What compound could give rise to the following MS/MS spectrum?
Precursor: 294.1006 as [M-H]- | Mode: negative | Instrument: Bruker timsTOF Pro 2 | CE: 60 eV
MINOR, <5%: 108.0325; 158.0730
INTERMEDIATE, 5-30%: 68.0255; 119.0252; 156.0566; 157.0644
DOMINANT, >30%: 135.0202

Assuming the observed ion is [M-H]-, M is 294.1006 + 1.0073 = 295.1079 Da.
Filtering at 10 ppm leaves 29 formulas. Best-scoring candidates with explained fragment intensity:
C12H14FN5O3 -0.6 ppm, 100%
C13H18N3O3P -2.4 ppm, 100%
C15H13N5O2 +3.2 ppm, 100%
C10H14ClN9 +6.1 ppm, 100%
Tied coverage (C15H13N5O2 / C10H14ClN9). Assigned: C15H13N5O2 | +3.2 ppm | RDBE 12
Given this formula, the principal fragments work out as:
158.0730 C9H8N3-, loss of C6H4N2O2
156.0566 C9H6N3-, loss of C6H6N2O2
135.0202 C6H3N2O2-, loss of C9H9N3
119.0252 C6H3N2O-, loss of C9H9N3O
68.0255 C2H2N3-, loss of C13H10N2O2
Substructure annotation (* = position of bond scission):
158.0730 *c1ccc(-n2cncn2)c(C)c1
156.0566 *c1ccc(-n2cncn2)c(C)c1
135.0202 *C(=O)Nc1cnccc1O
119.0252 *C(=O)Nc1cnccc1*
What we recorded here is N-(4-hydroxypyridin-3-yl)-3-methyl-4-(1H-1,2,4-triazol-1-yl)benzamide, with formula C15H13N5O2 and SMILES Cc1cc(C(=O)Nc2cnccc2O)ccc1-n1cncn1.
